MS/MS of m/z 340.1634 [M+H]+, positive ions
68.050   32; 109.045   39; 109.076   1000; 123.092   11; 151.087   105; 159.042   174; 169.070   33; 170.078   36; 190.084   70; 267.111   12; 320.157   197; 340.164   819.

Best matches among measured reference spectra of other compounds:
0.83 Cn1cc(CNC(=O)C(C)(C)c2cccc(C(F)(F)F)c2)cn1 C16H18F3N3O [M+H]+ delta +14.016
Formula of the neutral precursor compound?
C17H20F3N3O
Structure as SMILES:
Cc1n[nH]c(C)c1CCC(=O)N(C)Cc1ccc(C(F)(F)F)cc1
Instrument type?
Bruker timsTOF Pro 2
Collision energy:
stepped 20/40/60 eV
CCS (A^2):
167.5
